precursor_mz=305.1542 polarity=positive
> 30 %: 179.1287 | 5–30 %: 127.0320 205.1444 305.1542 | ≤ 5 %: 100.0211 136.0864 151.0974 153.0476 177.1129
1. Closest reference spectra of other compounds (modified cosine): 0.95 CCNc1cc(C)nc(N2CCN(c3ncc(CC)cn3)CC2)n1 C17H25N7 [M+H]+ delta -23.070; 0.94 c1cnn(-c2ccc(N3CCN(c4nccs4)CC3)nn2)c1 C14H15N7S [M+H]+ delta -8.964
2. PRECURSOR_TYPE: [M+H]+
3. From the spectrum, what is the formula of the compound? C14H20N6S
4. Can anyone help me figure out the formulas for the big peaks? 205.1444 C11H17N4+, 179.1287 C9H15N4+, 127.0320 C5H7N2S+
5. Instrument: Orbitrap ID-X
6. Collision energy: 45% (normalized)
